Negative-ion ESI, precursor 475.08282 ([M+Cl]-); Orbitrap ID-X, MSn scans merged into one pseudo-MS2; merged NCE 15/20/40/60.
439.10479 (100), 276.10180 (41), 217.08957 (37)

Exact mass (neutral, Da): 440.1139
Which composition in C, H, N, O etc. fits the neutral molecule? C23H21ClN2O5
Peak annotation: 439.10479 C23H20ClN2O5-, 217.08957 C16H11N-
What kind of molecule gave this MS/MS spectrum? Alkaloids and derivatives / Harmala alkaloids
Structure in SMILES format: COC(=O)c1ccc(C2c3[nH]c4ccccc4c3CC(C(=O)OC)N2C(=O)CCl)cc1
State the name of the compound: RSL3
